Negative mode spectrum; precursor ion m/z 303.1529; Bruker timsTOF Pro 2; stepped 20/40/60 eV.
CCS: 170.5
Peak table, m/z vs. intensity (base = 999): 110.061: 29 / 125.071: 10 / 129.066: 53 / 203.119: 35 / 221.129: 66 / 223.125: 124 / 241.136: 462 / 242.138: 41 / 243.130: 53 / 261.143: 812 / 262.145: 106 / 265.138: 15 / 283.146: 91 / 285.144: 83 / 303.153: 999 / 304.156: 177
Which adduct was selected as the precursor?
[M-H]-
Based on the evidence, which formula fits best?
C14H22F2N2O3
Give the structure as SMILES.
CC(=O)N1CC(O)CC1C(=O)NCC1CCC(F)(F)CC1
